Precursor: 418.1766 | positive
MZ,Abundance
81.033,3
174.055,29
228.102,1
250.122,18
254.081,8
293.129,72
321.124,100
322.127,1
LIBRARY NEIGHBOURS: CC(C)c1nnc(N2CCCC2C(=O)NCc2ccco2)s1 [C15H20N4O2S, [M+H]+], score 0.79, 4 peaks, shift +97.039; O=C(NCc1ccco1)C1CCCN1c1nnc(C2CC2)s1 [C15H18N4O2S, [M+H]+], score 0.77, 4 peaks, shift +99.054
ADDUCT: [M+H]+
NEUTRAL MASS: 417.1689
CANDIDATE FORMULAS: C17H29ClN5O3P (-0.8 ppm), C24H23N3O4 (+1.1 ppm), C13H26ClF2N7O4 (-2.3 ppm), C15H28N7O3PS (-4.5 ppm), C22H20FN7O (-4.8 ppm); 67 CHNOPSFCl formulas within 5 ppm
FORMULA: C24H23N3O4
RDBE: 15
GROUPS: amide, methoxy, benzene ring, indole, furan
SMILES: COc1ccc2cc(C(=O)NC(Cc3ccccc3)C(=O)NCc3ccco3)[nH]c2c1
INSTRUMENT: Orbitrap ID-X
COLLISION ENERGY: 15% (normalized)
